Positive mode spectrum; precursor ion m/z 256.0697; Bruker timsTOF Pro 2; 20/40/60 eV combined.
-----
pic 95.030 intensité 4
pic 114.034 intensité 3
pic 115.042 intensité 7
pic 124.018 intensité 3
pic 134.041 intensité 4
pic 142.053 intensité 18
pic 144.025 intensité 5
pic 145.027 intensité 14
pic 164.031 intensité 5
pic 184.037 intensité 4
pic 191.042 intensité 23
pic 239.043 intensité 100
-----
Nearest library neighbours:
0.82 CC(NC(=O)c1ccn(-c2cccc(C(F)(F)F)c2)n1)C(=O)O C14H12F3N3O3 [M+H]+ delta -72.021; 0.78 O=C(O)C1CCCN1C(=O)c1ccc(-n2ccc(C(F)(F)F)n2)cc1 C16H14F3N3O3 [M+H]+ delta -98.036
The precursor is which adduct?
[M+H]+
Which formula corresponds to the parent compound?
C11H8F3N3O
Assign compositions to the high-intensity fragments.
239.043 C11H6F3N2O+; 145.027 C7H4F3+; 142.053 C9H6N2+; 124.018 C9H2N+
Rings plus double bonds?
8
Substructures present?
amide; benzene ring; pyrazole; trifluoromethyl
Assigned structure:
NC(=O)c1ccn(-c2cccc(C(F)(F)F)c2)n1
Structure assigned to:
1-[3-(trifluoromethyl)phenyl]-1H-pyrazole-3-carboxamide
